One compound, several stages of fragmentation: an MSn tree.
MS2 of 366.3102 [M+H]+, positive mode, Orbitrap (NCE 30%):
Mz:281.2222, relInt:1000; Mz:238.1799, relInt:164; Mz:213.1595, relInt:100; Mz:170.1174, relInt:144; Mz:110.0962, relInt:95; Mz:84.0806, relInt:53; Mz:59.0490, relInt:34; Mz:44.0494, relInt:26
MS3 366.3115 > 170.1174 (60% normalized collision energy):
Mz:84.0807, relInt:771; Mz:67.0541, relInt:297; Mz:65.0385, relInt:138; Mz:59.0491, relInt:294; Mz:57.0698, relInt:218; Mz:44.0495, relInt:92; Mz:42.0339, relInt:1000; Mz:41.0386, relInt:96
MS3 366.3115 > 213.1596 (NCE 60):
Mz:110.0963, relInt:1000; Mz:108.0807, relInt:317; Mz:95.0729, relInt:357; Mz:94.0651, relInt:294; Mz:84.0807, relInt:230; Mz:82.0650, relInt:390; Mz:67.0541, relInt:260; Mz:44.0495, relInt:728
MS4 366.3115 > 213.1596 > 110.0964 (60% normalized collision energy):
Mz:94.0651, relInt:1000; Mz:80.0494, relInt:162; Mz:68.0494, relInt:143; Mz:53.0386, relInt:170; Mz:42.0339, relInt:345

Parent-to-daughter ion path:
C21H40N3O2+ -(C12H24N2)-> C9H16NO2+
C21H40N3O2+ -(C10H19N)-> C11H21N2O2+ -(C4H9NO2)-> C7H12N+
1. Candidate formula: C21H39N3O2
2. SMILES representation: CCC(OC1CCCC1)C(=O)NCC1(N2CCCCC2)CCN(C)CC1
